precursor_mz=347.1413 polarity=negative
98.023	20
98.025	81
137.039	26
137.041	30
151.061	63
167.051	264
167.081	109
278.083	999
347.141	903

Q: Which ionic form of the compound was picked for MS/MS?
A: [M-H]-
Q: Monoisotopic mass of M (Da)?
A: 348.1485
Q: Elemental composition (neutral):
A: C18H21FN2O4
Q: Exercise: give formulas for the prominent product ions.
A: 278.083 C14H13FNO4-; 167.081 C8H11N2O2-; 167.051 C9H8FO2-
Q: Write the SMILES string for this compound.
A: O=C(NCCc1cc(F)cc2c1OCOC2)C1CC(=O)N(C2CC2)C1
Q: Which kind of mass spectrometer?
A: Bruker timsTOF Pro 2
Q: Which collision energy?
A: 20 eV
Q: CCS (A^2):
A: 181.6
